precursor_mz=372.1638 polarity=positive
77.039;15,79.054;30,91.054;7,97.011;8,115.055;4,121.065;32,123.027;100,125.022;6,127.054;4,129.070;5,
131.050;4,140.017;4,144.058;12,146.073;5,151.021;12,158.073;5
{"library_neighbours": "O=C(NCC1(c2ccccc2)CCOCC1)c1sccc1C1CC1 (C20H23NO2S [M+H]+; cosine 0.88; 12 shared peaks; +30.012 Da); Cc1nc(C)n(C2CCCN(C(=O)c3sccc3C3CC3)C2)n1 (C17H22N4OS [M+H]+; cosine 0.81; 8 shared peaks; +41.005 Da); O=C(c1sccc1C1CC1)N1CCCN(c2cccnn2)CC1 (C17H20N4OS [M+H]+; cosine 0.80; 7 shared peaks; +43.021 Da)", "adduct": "[M+H]+", "formula": "C21H25NO3S", "precursor_ion": "C21H26NO3S+", "fragments": "144.058 C10H8O+, 123.027 C7H7S+, 121.065 C8H9O+, 79.054 C6H7+, 77.039 C6H5+", "smiles": "COc1ccc(C2(CNC(=O)c3sccc3C3CC3)CCOCC2)cc1", "instrument": "Bruker timsTOF Pro 2", "collision_energy": "60 eV", "ccs": "187.9"}
